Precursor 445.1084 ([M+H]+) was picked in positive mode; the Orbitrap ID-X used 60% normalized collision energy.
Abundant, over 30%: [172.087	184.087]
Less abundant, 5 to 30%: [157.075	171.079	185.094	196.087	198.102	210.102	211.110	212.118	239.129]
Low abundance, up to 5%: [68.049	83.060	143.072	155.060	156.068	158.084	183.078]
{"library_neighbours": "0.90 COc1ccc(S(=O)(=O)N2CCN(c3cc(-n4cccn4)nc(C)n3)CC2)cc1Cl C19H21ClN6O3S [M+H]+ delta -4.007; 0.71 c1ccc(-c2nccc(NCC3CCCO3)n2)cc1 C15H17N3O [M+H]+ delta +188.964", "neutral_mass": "444.1023", "formula": "C21H21ClN4O3S", "fragments": "239.129 C14H15N4+; 210.102 C13H12N3+; 198.102 C12H12N3+; 184.087 C11H10N3+; 172.087 C10H10N3+", "groups": "methoxy, sulfonamide, benzene ring, piperazine, aryl chloride", "smiles": "COc1ccc(Cl)cc1S(=O)(=O)N1CCN(c2ccc(-c3ccccc3)nn2)CC1"}
